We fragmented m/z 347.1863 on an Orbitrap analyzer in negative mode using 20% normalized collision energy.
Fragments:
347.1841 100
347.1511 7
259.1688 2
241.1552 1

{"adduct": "[M-H]-", "candidate_formulas": "C20H28O5 (-0.3 ppm), C21H32S2 (-2.8 ppm), C15H28F4O4 (+3.5 ppm), C17H29FO6 (-3.6 ppm), C21H29FOS (+3.6 ppm); 18 CHNOPSFCl formulas within 5 ppm", "formula": "C20H28O5", "rdbe": "7", "np_class": "Terpenoids / Diterpenoids / Gibberellins", "groups": "carboxylic acid; alcohol", "smiles": "C=C1CC23CC1CCC2C1(C)CCC(O)C(C)(C(=O)O)C1C3C(=O)O", "name": "Gibberellin A14", "main_family": "Poaceae"}
